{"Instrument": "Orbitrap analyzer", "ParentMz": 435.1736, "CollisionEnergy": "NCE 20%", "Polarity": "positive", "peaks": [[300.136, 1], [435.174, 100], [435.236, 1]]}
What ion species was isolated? [M+H]+
Anyone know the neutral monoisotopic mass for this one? 434.1667
Give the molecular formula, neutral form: C23H20F2N6O
Structure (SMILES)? Cc1nn(-c2ccc(Nc3ccc(NC(=O)c4c(F)cccc4F)cc3)nn2)c(C)c1C
